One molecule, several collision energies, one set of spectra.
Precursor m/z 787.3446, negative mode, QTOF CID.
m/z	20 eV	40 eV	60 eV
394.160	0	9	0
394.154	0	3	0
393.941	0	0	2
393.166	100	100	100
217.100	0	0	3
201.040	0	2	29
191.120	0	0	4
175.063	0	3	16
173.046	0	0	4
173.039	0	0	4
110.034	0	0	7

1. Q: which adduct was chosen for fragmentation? [2M-H]-
2. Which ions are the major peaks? 175.063 C8H7N4O-
3. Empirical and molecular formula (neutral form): C20H22N6O3
4. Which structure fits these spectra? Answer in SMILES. Cc1c(C(=O)Nc2cccc(C(=O)NC(C)(C)C)c2)cnn1-c1ccc(=O)[nH]n1
